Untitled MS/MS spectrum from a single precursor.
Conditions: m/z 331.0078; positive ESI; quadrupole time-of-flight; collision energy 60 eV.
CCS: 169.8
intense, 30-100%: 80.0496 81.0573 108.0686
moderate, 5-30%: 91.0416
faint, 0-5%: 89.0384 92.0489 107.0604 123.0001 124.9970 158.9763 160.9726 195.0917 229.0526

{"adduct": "[M+H]+", "neutral_mass": "329.9997", "precursor_ion": "C13H13Cl2N2O2S+", "fragments": "158.9763 C7H5Cl2+, 123.0001 C7H4Cl+, 108.0686 C6H8N2+, 91.0416 C6H5N+, 80.0496 C5H6N+", "formula": "C13H12Cl2N2O2S", "rdbe": "8", "groups": "sulfonamide; benzene ring; pyridine; aryl chloride", "smiles": "Cc1cccc(NS(=O)(=O)c2cc(Cl)c(Cl)cc2C)n1", "name": "4,5-dichloro-2-methyl-N-(6-methylpyridin-2-yl)benzene-1-sulfonamide"}
